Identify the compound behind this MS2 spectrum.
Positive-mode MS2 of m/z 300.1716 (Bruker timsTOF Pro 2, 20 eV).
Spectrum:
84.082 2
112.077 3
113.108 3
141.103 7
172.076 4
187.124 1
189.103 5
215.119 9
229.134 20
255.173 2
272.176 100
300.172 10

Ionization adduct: [M+H]+
What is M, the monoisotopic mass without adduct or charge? 299.1634
Losses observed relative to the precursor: CO (carbon monoxide) to 272.176
What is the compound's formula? C17H21N3O2
SMILES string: Cc1ccc(-c2cc(CN3CCNC(=O)C3(C)C)on2)cc1
